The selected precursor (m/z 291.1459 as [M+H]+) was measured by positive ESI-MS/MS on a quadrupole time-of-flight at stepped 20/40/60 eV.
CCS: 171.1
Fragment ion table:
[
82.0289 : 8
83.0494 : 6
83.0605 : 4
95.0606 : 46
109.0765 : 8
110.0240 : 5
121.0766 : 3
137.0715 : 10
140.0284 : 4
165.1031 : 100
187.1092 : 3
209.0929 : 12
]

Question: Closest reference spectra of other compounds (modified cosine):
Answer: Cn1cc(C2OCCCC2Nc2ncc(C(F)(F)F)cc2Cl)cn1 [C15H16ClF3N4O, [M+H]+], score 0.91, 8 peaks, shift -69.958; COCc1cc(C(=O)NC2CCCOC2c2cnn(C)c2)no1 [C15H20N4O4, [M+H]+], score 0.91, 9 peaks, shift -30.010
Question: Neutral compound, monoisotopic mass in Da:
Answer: 290.1379
Question: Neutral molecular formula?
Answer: C14H18N4O3
Question: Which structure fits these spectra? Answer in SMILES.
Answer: Cc1cc(C(=O)NC2CCCOC2c2cnn(C)c2)on1
